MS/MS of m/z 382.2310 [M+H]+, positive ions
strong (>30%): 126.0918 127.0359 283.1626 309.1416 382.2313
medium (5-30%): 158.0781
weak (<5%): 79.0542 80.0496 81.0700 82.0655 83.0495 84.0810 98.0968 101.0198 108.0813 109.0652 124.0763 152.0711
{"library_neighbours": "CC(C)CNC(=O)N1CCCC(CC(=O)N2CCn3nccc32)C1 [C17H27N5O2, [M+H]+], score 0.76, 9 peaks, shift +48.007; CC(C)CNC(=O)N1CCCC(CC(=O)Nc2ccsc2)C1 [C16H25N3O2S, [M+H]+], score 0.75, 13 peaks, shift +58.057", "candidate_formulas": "C19H34ClF2NO2 (-2.3 ppm), C20H29F2N3O2 (+2.5 ppm), C16H36N3O3PS (+5.8 ppm); 39 CHNOPSFCl formulas within 10 ppm", "formula": "C20H29F2N3O2", "precursor_ion": "C20H30F2N3O2+", "groups": "amide; urea; benzene ring; piperidine; aryl fluoride", "smiles": "CC(C)CNC(=O)N1CCCC(CC(=O)N(C)Cc2c(F)cccc2F)C1", "instrument": "Bruker timsTOF Pro 2", "collision_energy": "20/40/60 eV combined", "ccs": "192.6"}
